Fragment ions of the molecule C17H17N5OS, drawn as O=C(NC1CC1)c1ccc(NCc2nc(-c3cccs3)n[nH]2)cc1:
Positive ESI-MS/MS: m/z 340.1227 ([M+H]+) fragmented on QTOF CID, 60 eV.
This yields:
mz,intensity,formula
77.0395,73,C6H5+
78.0349,76,
92.0502,128,C6H6N+
104.0502,203,C7H6N+
109.0113,232,
110.0068,999,
120.0448,211,C7H6NO+
132.0449,344,C8H6NO+
136.0225,43,
164.0284,215,C7H6N3S+
165.0360,494,
